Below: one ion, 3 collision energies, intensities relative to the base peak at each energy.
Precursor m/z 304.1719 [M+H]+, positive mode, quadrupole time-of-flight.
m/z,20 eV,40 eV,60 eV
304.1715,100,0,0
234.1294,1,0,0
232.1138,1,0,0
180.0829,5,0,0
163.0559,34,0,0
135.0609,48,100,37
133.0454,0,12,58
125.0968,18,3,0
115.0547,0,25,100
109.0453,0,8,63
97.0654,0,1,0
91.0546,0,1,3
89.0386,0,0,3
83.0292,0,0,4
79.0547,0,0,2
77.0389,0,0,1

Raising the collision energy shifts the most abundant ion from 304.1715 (C18H23FNO2+) to 115.0547 (C9H7+).
Fragments: 163.0559 C10H8FO+, 135.0609 C9H8F+, 133.0454 C9H6F+, 125.0968 C8H13O+, 115.0547 C9H7+, 109.0453 C7H6F+
Formula: C18H22FNO2
Smiles: CC1(C)C(NC(=O)C2(c3cccc(F)c3)CC2)C2CCOC21
